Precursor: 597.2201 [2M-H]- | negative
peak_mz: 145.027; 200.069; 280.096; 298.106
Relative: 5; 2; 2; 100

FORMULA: C15H16F3NO2
SMILES: O=C(O)C1CC2CCC1N2Cc1cccc(C(F)(F)F)c1
INSTRUMENT: Bruker timsTOF Pro 2
COLLISION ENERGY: 20/40/60 eV combined
CCS: 237.9
